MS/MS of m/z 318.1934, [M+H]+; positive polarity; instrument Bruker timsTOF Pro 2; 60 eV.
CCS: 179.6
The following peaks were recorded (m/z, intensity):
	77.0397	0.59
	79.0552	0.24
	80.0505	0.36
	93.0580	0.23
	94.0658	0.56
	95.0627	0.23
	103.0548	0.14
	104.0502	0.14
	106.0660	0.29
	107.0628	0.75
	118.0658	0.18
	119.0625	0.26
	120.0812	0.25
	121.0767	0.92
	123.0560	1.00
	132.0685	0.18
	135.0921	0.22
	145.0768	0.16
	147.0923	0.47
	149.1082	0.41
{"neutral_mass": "317.1852", "precursor_ion": "C16H24N5O2+", "fragments": "149.1082 C9H13N2+, 147.0923 C9H11N2+, 123.0560 C6H7N2O+, 121.0767 C7H9N2+, 107.0628 C6H7N2+", "formula": "C16H23N5O2", "rdbe": "8", "groups": "amide, methoxy, imidazole, pyrazole", "smiles": "Cc1nc(C(=O)NC2CCCc3cnn(CCOC)c32)c(C)[nH]1"}
